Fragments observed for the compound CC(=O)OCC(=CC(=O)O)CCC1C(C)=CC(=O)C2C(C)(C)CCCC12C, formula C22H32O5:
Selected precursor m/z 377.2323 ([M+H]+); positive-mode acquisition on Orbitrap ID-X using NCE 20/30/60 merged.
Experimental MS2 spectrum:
S (over 30%): 317.2117 [C20H29O3+] / 377.2323 [C22H33O5+] / 317.1745 [C19H25O4+] / 205.1224 [C13H17O2+]
M (5 to 30%): 55.0541 [C4H7+] / 119.0853 [C9H11+] / 67.0540 [C5H7+] / 109.1010 [C8H13+] / 105.0695 [C8H9+] / 69.0697 [C5H9+] / 81.0697 [C6H9+] / 299.2005 [C20H27O2+]
